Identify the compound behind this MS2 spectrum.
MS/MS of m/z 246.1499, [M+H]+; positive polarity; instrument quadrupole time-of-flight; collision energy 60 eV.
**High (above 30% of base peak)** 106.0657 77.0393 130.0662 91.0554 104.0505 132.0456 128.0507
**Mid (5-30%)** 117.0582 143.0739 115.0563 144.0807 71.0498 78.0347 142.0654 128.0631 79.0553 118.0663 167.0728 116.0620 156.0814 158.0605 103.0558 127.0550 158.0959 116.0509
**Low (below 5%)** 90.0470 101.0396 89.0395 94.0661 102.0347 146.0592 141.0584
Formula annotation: C15H19NO2
Inferred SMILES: C=CCCc1ccccc1NC(=O)C1CCCO1
